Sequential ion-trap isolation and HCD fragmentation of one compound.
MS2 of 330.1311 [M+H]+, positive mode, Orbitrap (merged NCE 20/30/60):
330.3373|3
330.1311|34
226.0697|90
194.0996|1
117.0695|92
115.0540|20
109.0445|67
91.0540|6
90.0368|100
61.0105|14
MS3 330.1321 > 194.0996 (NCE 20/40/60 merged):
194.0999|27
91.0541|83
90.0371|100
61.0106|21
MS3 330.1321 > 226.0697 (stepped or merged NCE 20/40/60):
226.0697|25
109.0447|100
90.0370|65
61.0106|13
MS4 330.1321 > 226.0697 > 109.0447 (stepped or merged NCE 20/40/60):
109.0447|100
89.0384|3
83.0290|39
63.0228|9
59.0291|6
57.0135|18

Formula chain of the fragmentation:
C19H21FNOS+ -(C8H5FO)-> C11H16NS+
C19H21FNOS+ -(C8H8)-> C11H13FNOS+ -(C4H7NOS)-> C7H6F+
1. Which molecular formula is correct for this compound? C19H20FNOS
2. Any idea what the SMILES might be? C1CN(C(=O)Cc2ccc(F)cc2)CCC(c2ccccc2)S1
